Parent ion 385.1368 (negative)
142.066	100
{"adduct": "[M-H]-", "neutral_mass": "386.1442", "formula": "C21H20F2N2O3", "fragments": "142.066 C10H8N-", "smiles": "COc1cc(CCNC(=O)Nc2cccc3ccccc23)ccc1OC(F)F", "name": "3-{2-[4-(difluoromethoxy)-3-methoxyphenyl]ethyl}-1-(naphthalen-1-yl)urea", "instrument": "Bruker timsTOF Pro 2", "collision_energy": "60 eV", "ccs": "187.8"}
